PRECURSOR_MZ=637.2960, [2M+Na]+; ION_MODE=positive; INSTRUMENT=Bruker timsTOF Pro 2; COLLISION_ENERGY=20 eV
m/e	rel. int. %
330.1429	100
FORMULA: C15H21N3O4
FRAGMENTS: 330.1429 C15H21N3NaO4+
